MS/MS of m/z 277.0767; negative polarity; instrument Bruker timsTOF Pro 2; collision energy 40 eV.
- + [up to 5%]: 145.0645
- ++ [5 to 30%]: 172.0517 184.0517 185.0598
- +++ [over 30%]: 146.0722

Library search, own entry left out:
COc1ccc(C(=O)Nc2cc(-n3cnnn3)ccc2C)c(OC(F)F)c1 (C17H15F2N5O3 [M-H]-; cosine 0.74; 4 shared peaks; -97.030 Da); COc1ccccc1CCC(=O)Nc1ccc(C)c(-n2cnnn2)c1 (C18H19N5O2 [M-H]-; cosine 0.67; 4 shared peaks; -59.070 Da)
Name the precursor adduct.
[M-H]-
Monoisotopic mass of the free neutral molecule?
278.0837
Molecular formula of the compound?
C12H14N4O2S
Structural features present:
amide, thioether, benzene ring, pyrazole
Propose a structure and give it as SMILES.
Cc1ccc(NC(=O)CSCC(N)=O)c2[nH]ncc12
